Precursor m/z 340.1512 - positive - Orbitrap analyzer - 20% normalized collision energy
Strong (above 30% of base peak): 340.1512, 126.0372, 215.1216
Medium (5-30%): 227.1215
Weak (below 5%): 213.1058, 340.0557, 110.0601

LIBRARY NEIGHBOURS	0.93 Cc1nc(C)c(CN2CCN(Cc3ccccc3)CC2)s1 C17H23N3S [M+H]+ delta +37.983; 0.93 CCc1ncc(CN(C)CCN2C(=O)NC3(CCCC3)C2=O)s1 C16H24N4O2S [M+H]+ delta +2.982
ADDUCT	[M+H]+
NEUTRAL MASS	339.1439
CANDIDATE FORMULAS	C16H25N3OS2 (+0.1 ppm), C15H27ClFNO2S (+1.2 ppm), C18H20F3NO2 (-2.0 ppm); 25 CHNOPSFCl formulas within 5 ppm
FORMULA	C16H25N3OS2
FRAGMENTS	227.1215 C11H19N2OS+, 215.1216 C10H19N2OS+, 126.0372 C6H8NS+
NAME	4-{1-[(2,4-dimethyl-1,3-thiazol-5-yl)methyl]piperidine-3-carbonyl}thiomorpholine
SMILES	Cc1nc(C)c(CN2CCCC(C(=O)N3CCSCC3)C2)s1
